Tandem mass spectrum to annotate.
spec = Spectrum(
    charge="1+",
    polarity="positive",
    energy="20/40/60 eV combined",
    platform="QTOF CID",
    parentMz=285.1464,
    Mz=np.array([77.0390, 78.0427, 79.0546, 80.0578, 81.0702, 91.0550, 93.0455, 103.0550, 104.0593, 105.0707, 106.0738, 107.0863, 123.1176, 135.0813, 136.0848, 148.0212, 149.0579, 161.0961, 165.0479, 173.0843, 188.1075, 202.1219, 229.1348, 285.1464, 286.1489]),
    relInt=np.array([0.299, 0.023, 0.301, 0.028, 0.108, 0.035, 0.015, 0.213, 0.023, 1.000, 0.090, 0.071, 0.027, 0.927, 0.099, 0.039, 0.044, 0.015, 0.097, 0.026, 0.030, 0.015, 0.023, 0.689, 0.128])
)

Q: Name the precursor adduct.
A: [M+H]+
Q: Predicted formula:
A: C14H16N6O
Q: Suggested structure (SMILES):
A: n1nc2ccc(N(C)Cc3cc(C)ccc3OC)nn2n1
